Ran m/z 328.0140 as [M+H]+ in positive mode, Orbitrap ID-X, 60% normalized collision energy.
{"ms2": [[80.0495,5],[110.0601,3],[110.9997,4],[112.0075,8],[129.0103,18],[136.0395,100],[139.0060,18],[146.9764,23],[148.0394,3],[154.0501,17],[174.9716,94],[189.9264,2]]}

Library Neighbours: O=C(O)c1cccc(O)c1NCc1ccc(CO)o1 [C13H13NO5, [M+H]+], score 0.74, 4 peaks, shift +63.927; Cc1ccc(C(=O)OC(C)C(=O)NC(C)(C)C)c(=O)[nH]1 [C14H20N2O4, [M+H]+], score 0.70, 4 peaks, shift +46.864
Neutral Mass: 327.0065
Candidate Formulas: C14H11Cl2NO4 (+0.6 ppm), C11H7F2N5OS2 (+2.2 ppm), C16H4F3N3S (-3.3 ppm); 45 CHNOPSFCl formulas within 5 ppm
Formula: C14H11Cl2NO4
Fragments: 174.9716 C7H5Cl2O+, 154.0501 C7H8NO3+, 146.9764 C6H5Cl2+, 136.0395 C7H6NO2+, 129.0103 C6H6ClO+, 112.0075 C6H5Cl+, 110.9997 C6H4Cl+, 80.0495 C5H6N+
Rdbe: 9
Groups: carboxylic acid; phenol; aniline nitrogen; benzene ring; aryl chloride
Smiles: O=C(O)c1ccc(NCc2cc(Cl)cc(Cl)c2O)cc1O
